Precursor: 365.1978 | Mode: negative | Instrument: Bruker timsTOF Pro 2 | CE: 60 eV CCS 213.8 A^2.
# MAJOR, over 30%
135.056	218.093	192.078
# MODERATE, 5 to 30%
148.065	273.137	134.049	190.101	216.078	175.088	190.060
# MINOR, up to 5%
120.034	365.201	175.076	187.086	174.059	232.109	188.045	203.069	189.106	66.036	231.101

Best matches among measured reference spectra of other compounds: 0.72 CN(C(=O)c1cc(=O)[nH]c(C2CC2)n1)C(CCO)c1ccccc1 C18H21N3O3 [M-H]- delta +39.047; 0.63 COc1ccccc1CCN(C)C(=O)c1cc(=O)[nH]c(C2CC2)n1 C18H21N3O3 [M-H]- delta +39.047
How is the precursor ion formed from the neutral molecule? [M-H]-
Elemental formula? C21H26N4O2
Label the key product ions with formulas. 273.137 C14H17N4O2-, 218.093 C11H12N3O2-, 216.078 C11H10N3O2-, 192.078 C9H10N3O2-, 190.060 C9H8N3O2-, 135.056 C7H7N2O-, 134.049 C7H6N2O-, 120.034 C6H4N2O-
Loss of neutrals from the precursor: C7H8 (toluene) to 273.137
SMILES: CN(C(=O)c1cc(=O)[nH]c(C2CC2)n1)C1CCN(Cc2ccccc2)CC1
